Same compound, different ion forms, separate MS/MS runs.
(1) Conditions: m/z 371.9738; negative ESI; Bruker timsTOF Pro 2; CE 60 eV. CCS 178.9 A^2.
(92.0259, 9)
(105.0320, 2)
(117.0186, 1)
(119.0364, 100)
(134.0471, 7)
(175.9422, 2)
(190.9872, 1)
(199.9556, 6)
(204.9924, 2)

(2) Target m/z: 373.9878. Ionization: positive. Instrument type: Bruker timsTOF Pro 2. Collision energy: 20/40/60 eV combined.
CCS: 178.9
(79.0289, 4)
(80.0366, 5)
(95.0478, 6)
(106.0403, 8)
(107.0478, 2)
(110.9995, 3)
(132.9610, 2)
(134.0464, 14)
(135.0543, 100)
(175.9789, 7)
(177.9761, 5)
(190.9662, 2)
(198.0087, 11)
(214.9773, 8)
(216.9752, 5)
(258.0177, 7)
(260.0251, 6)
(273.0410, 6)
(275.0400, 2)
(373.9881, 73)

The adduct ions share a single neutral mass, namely 372.9811 from 371.9738 as [M-H]-, 372.9805 from 373.9878 as [M+H]+.
Q: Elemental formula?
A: C12H9Cl2N5O3S
Q: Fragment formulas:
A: from the [M-H]- precursor, 134.0471 C5H4N5-; 119.0364 C5H3N4-
Q: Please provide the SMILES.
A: COc1cc(Cl)c(S(=O)(=O)Nc2nc3ncccn3n2)cc1Cl
